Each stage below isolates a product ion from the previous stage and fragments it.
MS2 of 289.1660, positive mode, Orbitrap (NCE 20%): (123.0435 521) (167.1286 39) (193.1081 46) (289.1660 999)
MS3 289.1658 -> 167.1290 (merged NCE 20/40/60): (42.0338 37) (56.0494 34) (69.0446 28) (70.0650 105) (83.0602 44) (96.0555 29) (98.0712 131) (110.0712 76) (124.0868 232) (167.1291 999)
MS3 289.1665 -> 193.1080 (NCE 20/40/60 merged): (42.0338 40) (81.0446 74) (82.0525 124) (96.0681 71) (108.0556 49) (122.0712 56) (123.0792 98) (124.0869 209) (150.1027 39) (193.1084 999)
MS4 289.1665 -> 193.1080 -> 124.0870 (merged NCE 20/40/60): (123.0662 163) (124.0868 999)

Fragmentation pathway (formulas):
C15H21N4O2+ -(C7H6O2)-> C8H15N4+
C15H21N4O2+ -(C6H8O)-> C9H13N4O+ -(C3H3NO)-> C6H10N3+
Adduct	[M+H]+
Formula	C15H20N4O2
Smiles	Cc1cc(C(=O)N2CCN(c3nccn3C)CC2)c(C)o1
